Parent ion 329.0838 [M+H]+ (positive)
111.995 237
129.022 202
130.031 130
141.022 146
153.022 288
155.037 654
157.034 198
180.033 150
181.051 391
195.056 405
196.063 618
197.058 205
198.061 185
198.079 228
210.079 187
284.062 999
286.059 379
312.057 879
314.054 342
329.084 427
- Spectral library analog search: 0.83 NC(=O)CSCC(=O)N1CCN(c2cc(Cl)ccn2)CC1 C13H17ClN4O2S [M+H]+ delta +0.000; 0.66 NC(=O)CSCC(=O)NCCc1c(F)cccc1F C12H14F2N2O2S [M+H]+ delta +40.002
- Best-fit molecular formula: C13H17ClN4O2S
- Report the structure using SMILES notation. NC(=O)CSCC(=O)N1CCN(c2ccc(Cl)cn2)CC1
- MS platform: Bruker timsTOF Pro 2
- CE: stepped 20/40/60 eV
- Collision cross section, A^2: 167.4
